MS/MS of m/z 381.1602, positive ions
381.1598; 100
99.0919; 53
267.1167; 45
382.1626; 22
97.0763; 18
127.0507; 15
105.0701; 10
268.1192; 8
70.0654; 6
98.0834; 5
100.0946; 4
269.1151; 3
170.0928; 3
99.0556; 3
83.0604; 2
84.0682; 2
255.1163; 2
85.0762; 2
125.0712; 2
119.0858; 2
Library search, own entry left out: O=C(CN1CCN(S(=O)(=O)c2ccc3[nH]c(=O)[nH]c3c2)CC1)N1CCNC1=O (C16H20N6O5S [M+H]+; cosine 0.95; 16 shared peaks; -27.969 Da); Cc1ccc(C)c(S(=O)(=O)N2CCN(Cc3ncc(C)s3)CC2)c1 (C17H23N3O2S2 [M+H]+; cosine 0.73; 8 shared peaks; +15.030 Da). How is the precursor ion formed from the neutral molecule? [M+H]+. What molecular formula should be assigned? C17H24N4O4S. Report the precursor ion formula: C17H25N4O4S+. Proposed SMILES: Cc1ccc(S(=O)(=O)N2CCN(CC(=O)N3CCNC3=O)CC2)c(C)c1. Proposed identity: 1-{2-[4-(2,4-dimethylbenzenesulfonyl)piperazin-1-yl]acetyl}imidazolidin-2-one. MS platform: Bruker timsTOF Pro 2. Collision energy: 20/40/60 eV combined. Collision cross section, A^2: 193.0.
